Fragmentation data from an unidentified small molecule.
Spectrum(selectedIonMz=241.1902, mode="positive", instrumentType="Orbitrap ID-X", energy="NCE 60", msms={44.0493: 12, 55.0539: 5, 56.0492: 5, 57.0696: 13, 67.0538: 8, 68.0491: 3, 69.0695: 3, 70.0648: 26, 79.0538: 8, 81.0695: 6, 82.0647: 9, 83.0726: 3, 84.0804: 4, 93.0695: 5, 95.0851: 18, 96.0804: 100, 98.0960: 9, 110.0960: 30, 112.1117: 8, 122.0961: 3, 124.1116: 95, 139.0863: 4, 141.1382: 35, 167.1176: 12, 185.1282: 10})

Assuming [M+H]+, what neutral mass results? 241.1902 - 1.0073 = 240.1829 Da.
2 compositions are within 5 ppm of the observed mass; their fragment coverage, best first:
C13H24N2O2 -3.6 ppm, 100%
C6H21FN8O +2.9 ppm, 11%
m/z 124.1116 cannot arise from C6H21FN8O, but from C13H24N2O2 it is readily C8H14N+.
Best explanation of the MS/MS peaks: C13H24N2O2 (-3.6 ppm, RDBE 3).
Taking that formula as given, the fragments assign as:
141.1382 C8H17N2+, loss of a Boc group, as isobutene + CO2 (C5H8O2)
124.1116 C8H14N+, loss of C5H11NO2
110.0960 C7H12N+, loss of C6H13NO2
96.0804 C6H10N+, loss of C7H15NO2
70.0648 C4H8N+, loss of C9H17NO2
Compound: CC(C)(C)OC(=O)N1CCC2NCCCC2C1; Formula: C13H24N2O2
